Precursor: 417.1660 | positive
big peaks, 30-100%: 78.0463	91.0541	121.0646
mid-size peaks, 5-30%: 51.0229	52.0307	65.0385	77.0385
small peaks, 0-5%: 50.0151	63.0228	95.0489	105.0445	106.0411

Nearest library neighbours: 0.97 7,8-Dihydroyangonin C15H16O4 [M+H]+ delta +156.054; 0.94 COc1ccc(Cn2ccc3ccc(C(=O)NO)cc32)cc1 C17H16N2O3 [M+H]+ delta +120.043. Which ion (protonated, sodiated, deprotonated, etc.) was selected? [M+H]+. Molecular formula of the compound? C21H24N2O7. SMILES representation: C(C)OC(=O)N1CCN(C(=O)c2cc(=O)c(OCc3cccc(OC)c3)co2)CC1. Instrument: Orbitrap ID-X, MSn scans merged into one pseudo-MS2. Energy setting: NCE 15/20/40/60 merged.
